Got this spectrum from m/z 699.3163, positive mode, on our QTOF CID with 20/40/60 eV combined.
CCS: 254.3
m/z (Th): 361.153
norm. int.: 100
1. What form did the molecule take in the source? [2M+Na]+
2. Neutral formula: C20H22N2O3
